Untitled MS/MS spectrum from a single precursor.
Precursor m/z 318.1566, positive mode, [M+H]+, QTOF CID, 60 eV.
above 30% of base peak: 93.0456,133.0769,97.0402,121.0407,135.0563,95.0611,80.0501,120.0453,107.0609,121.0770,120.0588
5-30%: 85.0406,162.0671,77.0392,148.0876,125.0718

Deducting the [M+H]+ adduct from the precursor gives 318.1566 - 1.0073 = 317.1493 Da.
A 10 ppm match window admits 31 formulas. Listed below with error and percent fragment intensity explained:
C15H19N5O3 +1.7 ppm, 100%
C12H20FN5O4 -1.9 ppm, 97%
C9H20N9O2P +4.9 ppm, 100%
C13H18F3N5O +9.4 ppm, 100%
C10H17F2N9O -9.7 ppm, 100%
Coverage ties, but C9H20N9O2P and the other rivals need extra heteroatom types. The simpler C15H19N5O3 is right (+1.7 ppm; RDBE 9).
Explained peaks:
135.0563 C7H7N2O+, loss of C8H13N3O2
133.0769 C8H9N2+, loss of C7H11N3O3
121.0407 C6H5N2O+, loss of C9H15N3O2
120.0453 C7H6NO+, loss of C8H14N4O2
107.0609 C6H7N2+, loss of C9H13N3O3
97.0402 C4H5N2O+, loss of C11H15N3O2
95.0611 C5H7N2+, loss of C10H13N3O3
93.0456 C5H5N2+, loss of C10H15N3O3
80.0501 C5H6N+, loss of C10H14N4O3
The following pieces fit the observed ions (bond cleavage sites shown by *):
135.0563 *CC(*)Oc1cnn(CC)c1
121.0407 *C(=O)c1ccc(C)nn1
97.0402 *Cn1cc(O*)cn1
95.0611 *c1cnn(CC)c1
Final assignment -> N-[(3S,4S)-4-[(1-ethyl-1H-pyrazol-4-yl)oxy]oxolan-3-yl]-6-methylpyridazine-3-carboxamide, C15H19N5O3, CCn1cc(OC2COCC2NC(=O)c2ccc(C)nn2)cn1
